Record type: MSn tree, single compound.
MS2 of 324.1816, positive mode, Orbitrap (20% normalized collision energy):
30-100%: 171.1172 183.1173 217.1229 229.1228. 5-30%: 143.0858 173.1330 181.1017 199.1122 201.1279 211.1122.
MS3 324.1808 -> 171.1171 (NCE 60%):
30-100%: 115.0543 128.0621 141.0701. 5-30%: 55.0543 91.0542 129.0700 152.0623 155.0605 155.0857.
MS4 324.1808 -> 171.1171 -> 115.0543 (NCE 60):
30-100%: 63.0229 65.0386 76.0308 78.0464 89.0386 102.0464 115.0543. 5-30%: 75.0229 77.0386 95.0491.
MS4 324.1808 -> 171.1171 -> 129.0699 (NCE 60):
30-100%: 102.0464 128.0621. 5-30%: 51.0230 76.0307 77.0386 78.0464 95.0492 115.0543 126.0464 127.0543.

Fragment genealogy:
C17H26NO5+ -(C4H11NO5)-> C13H15+ -(C4H8)-> C9H7+
C17H26NO5+ -(C4H11NO5)-> C13H15+ -(C3H6)-> C10H9+
Question: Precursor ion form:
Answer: [M+NH4]+
Question: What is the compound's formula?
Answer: C17H22O5
Question: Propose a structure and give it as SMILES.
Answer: C=C1C(=O)OC2C=C(COC(C)=O)CCC=C(CO)CCC12
Question: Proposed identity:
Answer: Perymeniolide
